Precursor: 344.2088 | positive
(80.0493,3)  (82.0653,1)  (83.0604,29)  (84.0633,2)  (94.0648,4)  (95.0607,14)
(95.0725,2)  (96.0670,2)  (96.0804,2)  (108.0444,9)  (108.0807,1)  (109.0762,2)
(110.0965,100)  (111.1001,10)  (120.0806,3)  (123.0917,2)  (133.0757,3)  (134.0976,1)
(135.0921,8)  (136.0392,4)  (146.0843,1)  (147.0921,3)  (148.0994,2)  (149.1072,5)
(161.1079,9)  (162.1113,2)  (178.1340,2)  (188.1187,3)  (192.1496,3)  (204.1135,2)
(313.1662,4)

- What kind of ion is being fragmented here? [M+H]+
- Neutral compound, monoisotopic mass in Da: 343.2008
- Formulas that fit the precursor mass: C12H31Cl2N7 (-0.8 ppm), C15H26FN5O3 (-1.3 ppm), C18H25N5O2 (+2.0 ppm), C13H25F4N5O (+5.8 ppm), C12H30ClN5O4 (+8.4 ppm); 29 CHNOPSFCl formulas within 10 ppm
- Assigned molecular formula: C18H25N5O2
- Assigned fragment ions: 110.0965 C7H12N+, 95.0607 C5H7N2+, 83.0604 C4H7N2+
- SMILES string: CN1CCCC(CNC(=O)c2cc(C3CC3)no2)C1c1cncn1C
- Instrument: Bruker timsTOF Pro 2
- Which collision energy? 40 eV
- Collision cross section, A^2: 186.1
